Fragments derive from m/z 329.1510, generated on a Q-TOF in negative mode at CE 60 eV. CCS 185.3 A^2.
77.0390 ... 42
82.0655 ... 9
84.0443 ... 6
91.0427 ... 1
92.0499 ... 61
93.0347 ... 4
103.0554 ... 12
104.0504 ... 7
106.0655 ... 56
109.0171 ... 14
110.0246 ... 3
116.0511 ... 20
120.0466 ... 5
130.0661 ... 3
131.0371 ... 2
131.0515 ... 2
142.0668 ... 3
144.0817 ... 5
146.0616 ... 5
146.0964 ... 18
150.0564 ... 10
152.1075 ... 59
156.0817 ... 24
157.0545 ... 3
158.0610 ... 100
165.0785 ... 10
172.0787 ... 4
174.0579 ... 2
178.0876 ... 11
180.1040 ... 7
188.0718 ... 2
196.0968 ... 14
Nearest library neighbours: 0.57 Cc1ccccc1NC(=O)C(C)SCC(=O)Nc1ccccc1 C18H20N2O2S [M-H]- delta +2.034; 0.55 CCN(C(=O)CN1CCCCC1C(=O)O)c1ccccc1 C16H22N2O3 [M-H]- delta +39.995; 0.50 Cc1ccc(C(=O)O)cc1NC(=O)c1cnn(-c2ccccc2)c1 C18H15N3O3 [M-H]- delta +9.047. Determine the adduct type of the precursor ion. [M-H]-. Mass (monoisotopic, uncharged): 330.1580. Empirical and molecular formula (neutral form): C18H22N2O4. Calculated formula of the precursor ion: C18H21N2O4-. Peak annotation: 158.0610 C10H8NO-, 152.1075 C9H14NO-, 92.0499 C6H6N-. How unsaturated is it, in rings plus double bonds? 9. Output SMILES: O=C(O)CN(C(=O)C1CC(=O)N(C2CCCC2)C1)c1ccccc1.
